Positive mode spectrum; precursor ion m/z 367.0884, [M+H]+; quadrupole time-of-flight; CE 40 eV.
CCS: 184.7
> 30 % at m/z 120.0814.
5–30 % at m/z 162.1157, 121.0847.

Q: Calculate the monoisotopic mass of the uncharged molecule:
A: 366.0805
Q: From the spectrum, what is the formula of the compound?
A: C17H19ClN2O3S
Q: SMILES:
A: COc1cc(S(=O)(=O)N2CCN(c3ccccc3)CC2)ccc1Cl
Q: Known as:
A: 1-(4-chloro-3-methoxybenzenesulfonyl)-4-phenylpiperazine
